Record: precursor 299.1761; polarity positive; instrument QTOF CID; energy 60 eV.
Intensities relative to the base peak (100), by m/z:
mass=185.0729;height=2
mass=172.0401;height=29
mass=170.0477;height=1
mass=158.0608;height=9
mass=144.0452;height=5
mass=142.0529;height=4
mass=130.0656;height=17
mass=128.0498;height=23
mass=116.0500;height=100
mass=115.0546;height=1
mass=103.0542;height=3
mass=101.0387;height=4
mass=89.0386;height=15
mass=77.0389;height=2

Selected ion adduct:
[M+H]+
Elemental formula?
C18H22N2O2
Tentative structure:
[nH]1c(=O)c(C(=O)N(C)C2CCCCCC2)cc2ccccc12
Compound:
N-cycloheptyl-N-methyl-2-oxo-1,2-dihydroquinoline-3-carboxamide
